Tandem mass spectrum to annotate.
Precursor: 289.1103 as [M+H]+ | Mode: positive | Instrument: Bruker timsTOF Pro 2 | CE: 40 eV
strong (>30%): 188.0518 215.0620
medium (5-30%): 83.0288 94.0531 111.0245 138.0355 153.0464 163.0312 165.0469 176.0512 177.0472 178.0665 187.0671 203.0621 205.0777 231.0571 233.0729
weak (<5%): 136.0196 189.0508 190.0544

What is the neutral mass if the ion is [M+H]+? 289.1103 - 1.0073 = 288.1030 Da.
Formula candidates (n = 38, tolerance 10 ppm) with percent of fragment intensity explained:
C15H17N2O2P +0.9 ppm, 91%
C6H15ClF2N8O +1.7 ppm, 89%
C8H21ClN4O3S +2.5 ppm, 91%
C14H13FN4O2 +2.7 ppm, 99%
C9H14ClFN8 +5.6 ppm, 94%
C14H13FN4O2 accounts for m/z 187.0671 as C11H8FN2+, something the runner-up C9H14ClFN8 cannot do.
C14H13FN4O2 was retained as the molecular formula: +2.7 ppm, RDBE 10, best fragment agreement.
Working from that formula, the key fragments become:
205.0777 C11H10FN2O+, loss of C3H4N2O
188.0518 C11H7FNO+, loss of C3H7N3O
187.0671 C11H8FN2+, loss of C3H6N2O2
176.0512 C10H7FNO+, loss of C4H7N3O
165.0469 C8H6FN2O+, loss of C6H8N2O
163.0312 C8H4FN2O+, loss of C6H10N2O
138.0355 C7H5FNO+, loss of C7H9N3O
Matched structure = 5-fluoro-2-[3-(3-methyl-1,2,4-oxadiazol-5-yl)pyrrolidin-1-yl]-1,3-benzoxazole, C14H13FN4O2, Cc1noc(C2CCN(c3nc4cc(F)ccc4o3)C2)n1
